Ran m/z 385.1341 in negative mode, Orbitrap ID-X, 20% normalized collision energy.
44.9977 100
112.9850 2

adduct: [M+HCOO]-
candidate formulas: C18H20N4OS (+0.3 ppm), C10H21F5N4OS (+0.8 ppm), C13H23F2N2O4P (-1.3 ppm), C15H27ClFO3P (-3.4 ppm), C11H17FN10S (+4.9 ppm); 31 CHNOPSFCl formulas within 5 ppm
formula: C18H20N4OS
smiles: Cn1nccc1-c1ccc(CCNC(=O)NCc2cccs2)cc1
